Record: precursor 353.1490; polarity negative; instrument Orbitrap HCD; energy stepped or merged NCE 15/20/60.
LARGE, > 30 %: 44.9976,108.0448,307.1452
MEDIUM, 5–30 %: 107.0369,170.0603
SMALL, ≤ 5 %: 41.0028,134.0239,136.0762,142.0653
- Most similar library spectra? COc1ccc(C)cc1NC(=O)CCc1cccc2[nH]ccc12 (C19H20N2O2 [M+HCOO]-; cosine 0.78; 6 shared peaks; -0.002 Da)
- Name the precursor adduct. [M+HCOO]-
- Formula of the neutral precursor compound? C19H20N2O2
- Proposed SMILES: CCOc1ccccc1NC(=O)CCc1cccc2[nH]ccc12
- Putative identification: N-(2-ETHOXYPHENYL)-3-(1H-INDOL-4-YL)PROPANAMIDE
